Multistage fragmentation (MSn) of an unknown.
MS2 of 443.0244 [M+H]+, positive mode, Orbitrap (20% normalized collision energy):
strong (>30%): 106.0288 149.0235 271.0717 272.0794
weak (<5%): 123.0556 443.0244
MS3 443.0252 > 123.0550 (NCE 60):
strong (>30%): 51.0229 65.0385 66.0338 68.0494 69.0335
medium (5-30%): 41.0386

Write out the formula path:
C20H16BrN2O5+ -(C14H9BrO4)-> C6H7N2O+
What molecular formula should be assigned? C20H15BrN2O5. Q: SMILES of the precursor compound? O=C(NN=Cc1ccc(COc2ccc(Br)cc2)o1)c1ccc2c(c1)OCO2.
